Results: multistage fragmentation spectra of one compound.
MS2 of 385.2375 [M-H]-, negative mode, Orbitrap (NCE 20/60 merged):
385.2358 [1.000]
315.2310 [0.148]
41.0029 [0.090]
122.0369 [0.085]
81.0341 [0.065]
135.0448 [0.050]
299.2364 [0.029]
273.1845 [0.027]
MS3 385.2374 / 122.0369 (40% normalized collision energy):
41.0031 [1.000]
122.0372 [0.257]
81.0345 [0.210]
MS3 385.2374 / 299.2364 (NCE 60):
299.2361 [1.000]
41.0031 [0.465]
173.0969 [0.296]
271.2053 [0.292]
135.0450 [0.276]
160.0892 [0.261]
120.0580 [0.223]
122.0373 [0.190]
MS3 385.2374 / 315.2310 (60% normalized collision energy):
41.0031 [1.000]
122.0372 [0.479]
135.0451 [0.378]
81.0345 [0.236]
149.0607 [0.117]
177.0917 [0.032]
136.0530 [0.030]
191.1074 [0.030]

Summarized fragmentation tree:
C24H33O4-, minus C17H27O2 gives C7H6O2-
FORMULA	C24H34O4
SMILES	Oc1cc(O)cc(CCCCCCCCCCCCc2cc(O)cc(O)c2)c1
NAME	5-[12-(3,5-Dihydroxyphenyl)dodecyl]benzene-1,3-diol
